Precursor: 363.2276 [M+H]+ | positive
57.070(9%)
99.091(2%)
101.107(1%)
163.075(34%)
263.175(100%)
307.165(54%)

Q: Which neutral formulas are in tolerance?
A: C18H32F2N2OS (0.0 ppm), C10H28F2N8O4 (+0.5 ppm), C20H30N2O4 (-0.6 ppm); 16 CHNOPSFCl formulas within 5 ppm
Q: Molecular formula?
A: C20H30N2O4
Q: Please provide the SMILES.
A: CC(C)(C)OC(=O)N1CCN(Cc2ccc(CC(=O)OC)cc2)CC1C
Q: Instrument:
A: Orbitrap ID-X
Q: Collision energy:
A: NCE 20%
